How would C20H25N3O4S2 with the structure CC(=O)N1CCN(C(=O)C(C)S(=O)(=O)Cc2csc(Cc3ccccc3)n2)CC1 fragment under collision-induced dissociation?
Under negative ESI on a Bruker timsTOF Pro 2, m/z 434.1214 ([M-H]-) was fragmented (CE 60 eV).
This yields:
BEGIN PEAKS
72.045|0.02 C3H6NO-
98.061|0.03 C5H8NO-
116.051|0.05
116.054|0.03
125.074|0.02 C6H9N2O-
127.088|1.00 C6H11N2O-
141.104|0.50 C7H13N2O-
183.113|0.02 C9H15N2O2-
END PEAKS
CCS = 192.7
